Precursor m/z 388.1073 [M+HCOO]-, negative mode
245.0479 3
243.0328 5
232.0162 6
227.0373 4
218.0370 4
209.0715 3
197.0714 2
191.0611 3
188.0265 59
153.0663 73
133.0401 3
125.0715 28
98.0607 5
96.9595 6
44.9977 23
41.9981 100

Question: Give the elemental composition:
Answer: C18H18ClN3O2
Question: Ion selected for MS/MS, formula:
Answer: C19H19ClN3O4-
Question: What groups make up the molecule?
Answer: amide, benzene ring, pyridine, aryl chloride
Question: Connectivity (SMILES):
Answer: O=C(CNC(=O)c1cncc(-c2ccc(Cl)cc2)c1)NCC1CC1
Question: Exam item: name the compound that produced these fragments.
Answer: 2-{[5-(4-chlorophenyl)pyridin-3-yl]formamido}-N-(cyclopropylmethyl)acetamide
Question: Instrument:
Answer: Orbitrap ID-X
Question: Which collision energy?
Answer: 60% (normalized)
